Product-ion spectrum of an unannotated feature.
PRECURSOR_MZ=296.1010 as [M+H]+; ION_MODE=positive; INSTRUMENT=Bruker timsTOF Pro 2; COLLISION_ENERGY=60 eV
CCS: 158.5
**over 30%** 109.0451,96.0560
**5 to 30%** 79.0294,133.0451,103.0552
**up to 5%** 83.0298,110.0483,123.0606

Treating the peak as [M+H]+ leaves a neutral of 296.1010 - 1.0073 = 295.0937 Da.
38 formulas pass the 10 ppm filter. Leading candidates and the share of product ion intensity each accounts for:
C9H10FN9O2 -1.4 ppm, 100%
C14H12F3N3O +1.6 ppm, 100%
C17H11F2N3 +5.5 ppm, 98%
C8H15ClFN7O2 -7.6 ppm, 100%
Explained-intensity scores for C14H12F3N3O and C9H10FN9O2 are indistinguishable; the molecular formula is C14H12F3N3O (+1.6 ppm, RDBE 9).
Consistent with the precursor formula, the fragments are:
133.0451 C9H6F+, loss of C5H7F2N3O
96.0560 C4H6N3+, loss of C10H7F3O
79.0294 C4H3N2+, loss of C10H10F3NO
Interpreted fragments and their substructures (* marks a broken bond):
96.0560 *Nc1cnccn1
79.0294 *c1cnccn1
Formula C14H12F3N3O - structure O=C(CC(c1ccccc1)C(F)(F)F)Nc1cnccn1.
Isomers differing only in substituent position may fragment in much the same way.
